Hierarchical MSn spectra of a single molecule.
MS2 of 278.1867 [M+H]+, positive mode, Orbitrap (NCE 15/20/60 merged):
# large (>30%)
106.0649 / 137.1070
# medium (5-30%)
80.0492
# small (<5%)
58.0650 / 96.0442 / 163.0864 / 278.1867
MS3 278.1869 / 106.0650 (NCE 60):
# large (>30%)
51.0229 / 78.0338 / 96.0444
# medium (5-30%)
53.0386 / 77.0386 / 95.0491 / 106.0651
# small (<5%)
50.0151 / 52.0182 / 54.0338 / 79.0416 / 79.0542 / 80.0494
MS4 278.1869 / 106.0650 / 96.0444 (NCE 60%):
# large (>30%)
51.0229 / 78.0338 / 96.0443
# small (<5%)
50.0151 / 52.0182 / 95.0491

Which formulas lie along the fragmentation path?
C15H24N3O2+, minus C8H16N2O2 gives C7H8N+
Question: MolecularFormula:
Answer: C15H23N3O2
Question: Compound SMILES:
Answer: CC(c1ccccn1)N(C)C(=O)NCC1CCOCC1
